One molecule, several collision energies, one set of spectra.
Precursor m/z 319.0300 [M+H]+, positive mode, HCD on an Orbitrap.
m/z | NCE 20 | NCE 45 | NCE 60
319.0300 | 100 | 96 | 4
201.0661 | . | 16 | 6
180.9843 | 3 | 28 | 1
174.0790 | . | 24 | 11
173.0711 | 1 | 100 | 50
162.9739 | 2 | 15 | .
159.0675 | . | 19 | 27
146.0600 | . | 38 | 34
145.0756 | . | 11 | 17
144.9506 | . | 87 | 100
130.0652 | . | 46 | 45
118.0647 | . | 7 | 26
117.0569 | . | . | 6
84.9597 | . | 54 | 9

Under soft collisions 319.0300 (C15H12ClN2O2S+) leads; under hard collisions 144.9506 (C5H2ClOS+) leads.
FRAGMENTS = 201.0661 C11H9N2O2+, 174.0790 C10H10N2O+, 173.0711 C10H9N2O+, 146.0600 C9H8NO+, 145.0756 C9H9N2+, 144.9506 C5H2ClOS+, 130.0652 C9H8N+, 118.0647 C8H8N+
FORMULA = C15H11ClN2O2S
SMILES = O=C(NCc1ccnc(-c2ccco2)c1)c1ccc(Cl)s1
